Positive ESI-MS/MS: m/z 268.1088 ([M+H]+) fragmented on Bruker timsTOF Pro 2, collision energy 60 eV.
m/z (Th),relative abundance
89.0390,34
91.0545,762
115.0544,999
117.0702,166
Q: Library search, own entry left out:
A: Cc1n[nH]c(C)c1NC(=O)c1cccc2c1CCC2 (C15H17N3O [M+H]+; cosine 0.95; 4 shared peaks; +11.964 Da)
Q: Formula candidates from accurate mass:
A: C10H16F3N3S (-0.7 ppm), C15H13N3O2 (+2.8 ppm), C13H18NO3P (-3.4 ppm), C12H17ClF3N (+5.1 ppm), C8H10FN9O (+8.6 ppm); 19 CHNOPSFCl formulas within 10 ppm
Q: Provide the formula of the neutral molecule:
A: C15H13N3O2
Q: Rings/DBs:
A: 11
Q: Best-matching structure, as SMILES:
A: Cc1ocnc1-c1noc(C2(c3ccccc3)CC2)n1
